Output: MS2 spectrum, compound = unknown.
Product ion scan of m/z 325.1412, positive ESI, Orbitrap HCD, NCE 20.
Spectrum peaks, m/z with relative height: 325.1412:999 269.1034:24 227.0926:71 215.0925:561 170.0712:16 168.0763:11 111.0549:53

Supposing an [M+H]+ ion, M works out to 325.1412 - 1.0073 = 324.1339 Da.
Mass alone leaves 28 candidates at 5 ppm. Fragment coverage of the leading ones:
C8H18ClFN10O +0.5 ppm, 100%
C16H16N6O2 +1.4 ppm, 100%
C12H21FN2O7 +2.0 ppm, 96%
C16H24N2OS2 +2.8 ppm, 96%
Tie-break: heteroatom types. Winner C16H16N6O2 (+1.4 ppm, RDBE 12); runner-up C8H18ClFN10O needs more element kinds.
Assign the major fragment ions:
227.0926 C12H11N4O+, loss of C4H6N2O
215.0925 C11H11N4O+, loss of C5H6N2O
111.0549 C5H7N2O+, loss of C11H10N4O
Give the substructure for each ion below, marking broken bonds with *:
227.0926 *CN1CC(O)=C(c2nc3ccccc3[nH]2)C1=N
215.0925 *N1CC(O)=C(c2nc3ccccc3[nH]2)C1=N
111.0549 *CCc1nc(C)no1
Confirmed: c1cccc2[nH]c(C3=C(O)CN(CCc4nc(C)no4)C3=N)nc12 (C16H16N6O2).
